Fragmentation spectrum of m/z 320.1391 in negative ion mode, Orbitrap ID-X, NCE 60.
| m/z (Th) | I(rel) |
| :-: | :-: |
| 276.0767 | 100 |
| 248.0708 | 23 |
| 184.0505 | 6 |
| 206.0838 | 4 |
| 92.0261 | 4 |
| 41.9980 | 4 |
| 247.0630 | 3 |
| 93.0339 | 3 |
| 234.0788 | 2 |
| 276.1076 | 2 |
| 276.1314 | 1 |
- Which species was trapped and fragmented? [M-H]-
- Proposed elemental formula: C19H19N3O2
- Groups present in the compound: amide, benzene ring, pyrazole
- Candidate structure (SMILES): CC(C)Oc1ccc(C(=O)Nc2cccc(-c3ccn[nH]3)c2)cc1
